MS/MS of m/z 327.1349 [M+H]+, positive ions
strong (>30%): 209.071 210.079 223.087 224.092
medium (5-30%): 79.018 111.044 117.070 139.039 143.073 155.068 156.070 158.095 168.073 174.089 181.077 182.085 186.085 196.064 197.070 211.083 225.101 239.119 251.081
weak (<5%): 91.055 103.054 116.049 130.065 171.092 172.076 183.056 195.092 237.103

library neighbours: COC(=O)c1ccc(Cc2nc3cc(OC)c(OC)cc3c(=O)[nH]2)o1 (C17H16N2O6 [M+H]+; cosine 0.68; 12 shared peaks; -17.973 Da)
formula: C18H18N2O4
smiles: COC(=O)c1ccc(Cc2nc3ccc(C(C)C)cc3c(=O)[nH]2)o1
instrument: Bruker timsTOF Pro 2
collision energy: 60 eV
ccs: 180.7
